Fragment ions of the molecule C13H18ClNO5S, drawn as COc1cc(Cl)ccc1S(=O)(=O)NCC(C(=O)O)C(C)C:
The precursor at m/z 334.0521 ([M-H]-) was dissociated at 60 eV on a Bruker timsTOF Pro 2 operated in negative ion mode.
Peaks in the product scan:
77.965:100[NO2S-] 78.972:15[HNO2S-] 79.980:10[H2NO2S-] 140.998:64 141.982:5 187.958:17[C6H3ClNO2S-] 189.974:5[C6H5ClNO2S-] 205.969:2[C6H5ClNO3S-] 219.984:14[C7H7ClNO3S-]
Collision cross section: 170.4
